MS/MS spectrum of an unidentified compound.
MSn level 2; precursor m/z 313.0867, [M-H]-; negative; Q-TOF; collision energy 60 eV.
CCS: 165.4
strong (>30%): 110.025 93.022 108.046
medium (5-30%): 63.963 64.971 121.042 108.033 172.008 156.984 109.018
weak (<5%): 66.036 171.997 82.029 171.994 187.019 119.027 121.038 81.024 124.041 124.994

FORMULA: C13H18N2O5S
NAME: 2-{1-[(5-methoxypyridin-3-yl)sulfonyl]piperidin-2-yl}acetic acid
SMILES: COc1cncc(S(=O)(=O)N2CCCCC2CC(=O)O)c1
